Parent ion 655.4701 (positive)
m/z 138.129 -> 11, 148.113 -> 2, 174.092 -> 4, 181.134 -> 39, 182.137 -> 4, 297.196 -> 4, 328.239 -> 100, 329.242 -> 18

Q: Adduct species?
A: [2M+H]+
Q: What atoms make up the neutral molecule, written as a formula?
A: C20H29N3O
Q: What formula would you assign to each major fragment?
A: 328.239 C20H30N3O+; 297.196 C19H25N2O+; 181.134 C10H17N2O+; 174.092 C11H12NO+; 138.129 C9H16N+
Q: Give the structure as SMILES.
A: CN1C2CCCC1CC(NC(=O)N1CCc3ccccc3CC1)C2
Q: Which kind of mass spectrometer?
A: Bruker timsTOF Pro 2
Q: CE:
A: 60 eV
Q: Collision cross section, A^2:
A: 254.0
